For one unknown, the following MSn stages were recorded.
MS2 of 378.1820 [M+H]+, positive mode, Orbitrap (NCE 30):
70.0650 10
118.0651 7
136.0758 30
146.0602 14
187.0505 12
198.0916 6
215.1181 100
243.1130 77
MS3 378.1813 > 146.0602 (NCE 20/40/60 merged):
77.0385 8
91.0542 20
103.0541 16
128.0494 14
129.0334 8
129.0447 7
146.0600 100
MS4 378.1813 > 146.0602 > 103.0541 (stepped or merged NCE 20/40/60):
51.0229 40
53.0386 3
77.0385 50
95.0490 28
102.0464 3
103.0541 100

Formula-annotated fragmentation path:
C22H24N3O3+ -(C13H16N2O2)-> C9H8NO+ -(CHNO)-> C8H7+
Neutral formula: C22H23N3O3
Identify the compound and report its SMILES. CC(C)Cn1nc(CC(=O)NCC(=O)c2ccccc2)c2ccccc2c1=O
Best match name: EiM08-38448
